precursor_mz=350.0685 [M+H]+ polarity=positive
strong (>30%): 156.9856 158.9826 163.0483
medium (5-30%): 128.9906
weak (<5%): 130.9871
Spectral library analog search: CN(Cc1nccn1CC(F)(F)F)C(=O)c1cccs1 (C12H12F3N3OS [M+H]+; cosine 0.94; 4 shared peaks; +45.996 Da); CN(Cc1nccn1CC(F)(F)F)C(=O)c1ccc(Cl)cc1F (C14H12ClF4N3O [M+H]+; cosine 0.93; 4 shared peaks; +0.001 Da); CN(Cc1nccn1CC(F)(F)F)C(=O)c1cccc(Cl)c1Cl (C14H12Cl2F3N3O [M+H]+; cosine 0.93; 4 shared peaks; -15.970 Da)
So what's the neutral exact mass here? 349.0605
What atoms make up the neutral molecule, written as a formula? C14H12ClF4N3O
Count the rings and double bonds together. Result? 8
Q: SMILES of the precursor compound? CN(Cc1nccn1CC(F)(F)F)C(=O)c1ccc(F)cc1Cl
Which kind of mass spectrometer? Bruker timsTOF Pro 2
Energy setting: 40 eV
Collision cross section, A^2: 168.6
